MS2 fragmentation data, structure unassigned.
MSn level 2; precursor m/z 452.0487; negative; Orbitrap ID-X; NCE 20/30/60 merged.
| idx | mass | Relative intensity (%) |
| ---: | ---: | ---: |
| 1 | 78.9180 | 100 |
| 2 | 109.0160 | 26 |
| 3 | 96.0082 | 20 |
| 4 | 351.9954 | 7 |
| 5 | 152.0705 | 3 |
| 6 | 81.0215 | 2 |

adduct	[M-H]-
formula	C23H20BrNO4
groups	carboxylic acid; imide; benzene ring
smiles	CC(C)C(C(=O)O)N1C(=O)C2C3c4ccccc4C(Br)(c4ccccc43)C2C1=O
